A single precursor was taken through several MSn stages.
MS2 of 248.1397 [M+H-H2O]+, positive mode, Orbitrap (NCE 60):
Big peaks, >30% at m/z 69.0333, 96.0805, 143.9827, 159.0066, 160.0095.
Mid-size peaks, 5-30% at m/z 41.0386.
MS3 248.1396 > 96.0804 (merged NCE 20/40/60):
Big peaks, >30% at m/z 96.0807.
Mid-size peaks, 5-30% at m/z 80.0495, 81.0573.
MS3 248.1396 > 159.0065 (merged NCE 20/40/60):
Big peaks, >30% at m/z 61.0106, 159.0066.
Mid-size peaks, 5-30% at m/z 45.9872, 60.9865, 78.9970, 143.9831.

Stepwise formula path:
C13H18N3O2+ -(C7H8N2O2)-> C6H10N+
{"formula": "C13H19N3O3", "smiles": "Cc1noc(CC2(O)CCCN(C(=O)C3CC3)C2)n1"}
